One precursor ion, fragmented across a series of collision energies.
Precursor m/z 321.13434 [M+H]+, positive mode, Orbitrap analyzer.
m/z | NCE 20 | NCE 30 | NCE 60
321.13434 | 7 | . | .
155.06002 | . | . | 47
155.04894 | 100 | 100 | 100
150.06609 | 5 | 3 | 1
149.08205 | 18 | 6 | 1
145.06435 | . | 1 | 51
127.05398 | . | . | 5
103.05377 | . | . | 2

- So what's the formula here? C18H16N4O2
- SMILES: O=C(NCCNC(=O)c1cnccn1)c1ccc2ccccc2c1
- Exam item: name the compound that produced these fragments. N-[2-(2-naphthoylamino)ethyl]-2-pyrazinecarboxamide
